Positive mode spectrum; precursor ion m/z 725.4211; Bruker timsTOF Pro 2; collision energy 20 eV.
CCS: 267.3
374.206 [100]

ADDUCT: [2M+Na]+
FORMULA: C18H29N3O4
